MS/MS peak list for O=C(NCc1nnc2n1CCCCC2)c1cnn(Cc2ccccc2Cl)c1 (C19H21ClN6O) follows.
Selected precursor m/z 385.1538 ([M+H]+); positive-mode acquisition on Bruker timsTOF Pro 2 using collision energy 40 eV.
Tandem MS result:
major [over 30%]: [219.033, 125.016]
moderate [5 to 30%]: [385.154, 150.103]
minor [up to 5%]: [138.103]
Ion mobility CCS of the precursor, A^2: 200.9
